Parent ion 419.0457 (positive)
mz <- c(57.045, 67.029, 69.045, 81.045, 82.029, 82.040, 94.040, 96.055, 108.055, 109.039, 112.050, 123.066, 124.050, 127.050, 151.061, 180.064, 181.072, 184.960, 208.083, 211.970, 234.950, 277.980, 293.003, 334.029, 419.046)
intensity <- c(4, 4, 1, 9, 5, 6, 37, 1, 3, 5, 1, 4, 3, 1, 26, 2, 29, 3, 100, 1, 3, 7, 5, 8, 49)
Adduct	[M+H]+
Formula	C16H15BrN6O3
Smiles	O(C)c1ccc(Br)cc1-c1nnc2n(C)c3c(=O)n(C)c(=O)n(C)c3n12
Instrument	Orbitrap ID-X
Collision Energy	stepped or merged NCE 20/45/60
